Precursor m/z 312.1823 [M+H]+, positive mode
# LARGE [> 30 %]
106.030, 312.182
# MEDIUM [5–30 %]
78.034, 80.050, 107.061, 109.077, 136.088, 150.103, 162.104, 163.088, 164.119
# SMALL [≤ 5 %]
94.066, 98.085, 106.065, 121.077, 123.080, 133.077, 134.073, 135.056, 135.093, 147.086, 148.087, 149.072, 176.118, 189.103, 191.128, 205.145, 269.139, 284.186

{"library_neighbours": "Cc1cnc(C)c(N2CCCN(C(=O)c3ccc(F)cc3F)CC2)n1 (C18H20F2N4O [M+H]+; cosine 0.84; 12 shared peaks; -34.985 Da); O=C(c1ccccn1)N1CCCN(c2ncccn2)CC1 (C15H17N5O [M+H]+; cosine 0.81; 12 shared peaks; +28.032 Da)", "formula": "C17H21N5O", "fragments": "136.088 C7H10N3+; 106.030 C6H4NO+; 78.034 C5H4N+", "rdbe": "10", "smiles": "N1(C(=O)c2ccncc2)CCCN(c2nc(C)cnc2C)CC1", "instrument": "Bruker timsTOF Pro 2", "collision_energy": "stepped 20/40/60 eV", "ccs": "170.6"}
